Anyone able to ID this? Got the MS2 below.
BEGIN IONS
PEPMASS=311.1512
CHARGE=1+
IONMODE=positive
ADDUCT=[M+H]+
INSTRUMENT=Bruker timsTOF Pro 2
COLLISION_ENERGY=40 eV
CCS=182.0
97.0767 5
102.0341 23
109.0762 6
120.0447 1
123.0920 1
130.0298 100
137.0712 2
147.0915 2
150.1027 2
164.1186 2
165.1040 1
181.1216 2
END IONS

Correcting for [M+H]+, the parent compound comes out at 311.1512 - 1.0073 = 310.1439 Da.
Elemental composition C17H18N4O2 (+3.1 ppm, RDBE 11), picked from 32 formulas within 10 ppm.
My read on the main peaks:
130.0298 C8H4NO+, loss of C9H15N3O
109.0762 C6H9N2+, loss of C11H10N2O2
102.0341 C7H4N+, loss of C10H15N3O2
97.0767 C5H9N2+, loss of C12H10N2O2
Observed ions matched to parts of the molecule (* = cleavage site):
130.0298 *C(=O)c1ccc(C#N)cc1
109.0762 *C(*)c1cnn(C)c1C
102.0341 *c1ccc(C#N)cc1
97.0767 *c1cnn(C)c1C
The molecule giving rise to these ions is Cc1c(C2OCCC2NC(=O)c2ccc(C#N)cc2)cnn1C (C17H18N4O2).
